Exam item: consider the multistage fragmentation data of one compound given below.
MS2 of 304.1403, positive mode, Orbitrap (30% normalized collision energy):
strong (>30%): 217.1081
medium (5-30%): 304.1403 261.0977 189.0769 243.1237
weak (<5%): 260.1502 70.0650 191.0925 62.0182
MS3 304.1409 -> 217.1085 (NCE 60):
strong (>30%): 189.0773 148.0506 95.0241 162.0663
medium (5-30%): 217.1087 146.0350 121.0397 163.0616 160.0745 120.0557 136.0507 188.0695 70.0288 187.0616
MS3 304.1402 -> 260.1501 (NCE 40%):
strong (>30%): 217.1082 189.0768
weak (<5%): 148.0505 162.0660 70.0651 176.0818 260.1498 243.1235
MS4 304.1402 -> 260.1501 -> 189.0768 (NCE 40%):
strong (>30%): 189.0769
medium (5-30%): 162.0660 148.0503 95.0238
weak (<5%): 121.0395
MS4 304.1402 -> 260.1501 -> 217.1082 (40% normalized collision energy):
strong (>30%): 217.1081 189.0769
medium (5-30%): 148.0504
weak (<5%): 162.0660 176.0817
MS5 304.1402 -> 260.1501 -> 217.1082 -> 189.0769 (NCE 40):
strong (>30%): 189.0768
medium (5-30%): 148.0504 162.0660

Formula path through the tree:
C14H18N5O3+ -(C3H5NO2)-> C11H13N4O+
C14H18N5O3+ -(CO2)-> C13H18N5O+ -(C4H9N)-> C9H9N4O+
C14H18N5O3+ -(CO2)-> C13H18N5O+ -(C2H5N)-> C11H13N4O+ -(C2H4)-> C9H9N4O+
1. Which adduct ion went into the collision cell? [M+H]+
2. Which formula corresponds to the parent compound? C14H17N5O3
3. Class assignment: Piperazines
4. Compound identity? pipemidic acid
5. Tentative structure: CCn1cc(C(=O)O)c(=O)c2cnc(N3CCNCC3)nc21
